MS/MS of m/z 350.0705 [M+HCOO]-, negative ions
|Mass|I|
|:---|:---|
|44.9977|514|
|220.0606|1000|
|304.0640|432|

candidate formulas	C15H15NO4S (+0.4 ppm), C7H17ClFN5O3S (-0.6 ppm), C10H22Cl2NO3P (+2.8 ppm); 28 CHNOPSFCl formulas within 5 ppm
formula	C15H15NO4S
instrument	Orbitrap ID-X
collision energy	20% (normalized)
